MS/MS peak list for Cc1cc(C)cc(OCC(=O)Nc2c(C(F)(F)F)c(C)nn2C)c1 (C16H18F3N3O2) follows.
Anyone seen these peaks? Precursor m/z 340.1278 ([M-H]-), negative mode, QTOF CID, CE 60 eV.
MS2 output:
ProductMz        RA annotation
  106.042         7
  120.058        10
  121.066       100    C8H9O-
  136.032         4  C6H3FN3-
  164.027         2 C7H3FN3O-
  176.044         3 C6H5F3N3-
Collision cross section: 178.9
